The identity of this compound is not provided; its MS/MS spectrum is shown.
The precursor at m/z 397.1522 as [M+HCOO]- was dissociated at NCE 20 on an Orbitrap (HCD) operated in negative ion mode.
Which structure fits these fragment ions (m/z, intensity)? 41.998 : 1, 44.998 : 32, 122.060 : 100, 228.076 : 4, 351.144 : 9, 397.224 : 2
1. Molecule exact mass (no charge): 352.1535
2. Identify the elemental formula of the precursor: C20H21N4O5-
3. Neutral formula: C19H20N4O3
4. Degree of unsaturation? 12
5. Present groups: amide, alcohol, benzene ring, pyrazole
6. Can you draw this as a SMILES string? O=C(NCC(O)c1ccc(-n2cccn2)cc1)c1noc2c1CCCC2
